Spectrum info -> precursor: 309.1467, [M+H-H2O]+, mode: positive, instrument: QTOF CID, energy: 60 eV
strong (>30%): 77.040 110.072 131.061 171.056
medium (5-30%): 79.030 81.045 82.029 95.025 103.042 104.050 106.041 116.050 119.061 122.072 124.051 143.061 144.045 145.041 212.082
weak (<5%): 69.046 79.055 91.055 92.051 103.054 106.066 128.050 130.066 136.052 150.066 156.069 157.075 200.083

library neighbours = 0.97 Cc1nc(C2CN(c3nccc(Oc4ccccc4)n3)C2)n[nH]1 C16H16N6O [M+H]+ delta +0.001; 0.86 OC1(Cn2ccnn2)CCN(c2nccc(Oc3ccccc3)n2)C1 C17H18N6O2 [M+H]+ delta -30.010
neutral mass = 326.1491
formula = C16H18N6O2
diagnostic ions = 77.040 = phenyl
smiles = COC1CN(C(=O)Cn2cc3ccccc3n2)CC1c1c[nH]nn1
